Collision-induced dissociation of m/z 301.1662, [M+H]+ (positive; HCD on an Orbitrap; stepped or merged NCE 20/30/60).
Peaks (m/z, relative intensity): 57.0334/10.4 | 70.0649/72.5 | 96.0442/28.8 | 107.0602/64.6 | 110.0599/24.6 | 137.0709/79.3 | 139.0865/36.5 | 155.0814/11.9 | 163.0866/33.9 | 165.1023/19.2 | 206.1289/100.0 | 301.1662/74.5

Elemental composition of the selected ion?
C16H21N4O2+
Which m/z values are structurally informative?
70.0649 = pyrrolinium (proline/pyrrolidine immonium)
Suggest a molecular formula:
C16H20N4O2
Rings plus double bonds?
9
Present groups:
tertiary amine, pyridine, pyrrolidine, pyrazole
Proposed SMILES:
c1cncc(OC2CCN(Cc3n[nH]c4c3COCC4)C2)c1
